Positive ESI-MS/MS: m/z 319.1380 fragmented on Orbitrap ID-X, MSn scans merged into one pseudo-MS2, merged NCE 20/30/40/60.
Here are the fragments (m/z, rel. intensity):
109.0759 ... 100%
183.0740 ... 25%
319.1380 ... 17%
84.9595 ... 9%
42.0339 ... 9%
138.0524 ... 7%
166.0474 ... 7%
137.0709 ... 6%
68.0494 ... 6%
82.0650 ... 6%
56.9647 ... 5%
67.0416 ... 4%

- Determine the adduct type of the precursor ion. [M+H]+
- Anyone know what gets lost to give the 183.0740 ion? C7H8N2O
- Which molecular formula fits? C13H17F3N4O2
- Structure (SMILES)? FC(F)(F)C1CN(C(=O)C(C)c2cnn(C)c2)CC1C(N)=O
